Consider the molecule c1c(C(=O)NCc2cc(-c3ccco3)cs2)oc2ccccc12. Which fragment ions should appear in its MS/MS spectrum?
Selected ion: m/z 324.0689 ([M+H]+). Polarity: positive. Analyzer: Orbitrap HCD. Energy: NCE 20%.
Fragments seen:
Big peaks (> 30 %) at m/z 163.021.
Mid-size peaks (5–30 %) at m/z 145.028, 174.055.
Small peaks (≤ 5 %) at m/z 97.010.
